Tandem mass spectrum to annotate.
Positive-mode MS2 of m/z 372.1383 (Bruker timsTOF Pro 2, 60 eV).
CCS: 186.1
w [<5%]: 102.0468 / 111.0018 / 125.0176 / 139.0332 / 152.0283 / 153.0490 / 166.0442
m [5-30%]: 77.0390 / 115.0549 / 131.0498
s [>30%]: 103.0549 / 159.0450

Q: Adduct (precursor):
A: [M+H]+
Q: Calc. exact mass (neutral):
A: 371.1304
Q: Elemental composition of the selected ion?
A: C19H22N3O3S+
Q: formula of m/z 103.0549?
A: C8H7+
Q: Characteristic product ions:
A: 77.0390 = phenyl
Q: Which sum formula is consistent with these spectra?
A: C19H21N3O3S
Q: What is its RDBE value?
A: 11
Q: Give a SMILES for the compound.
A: CCOCc1c(C(=O)N2CCN(c3nccs3)CC2)oc2ccccc12
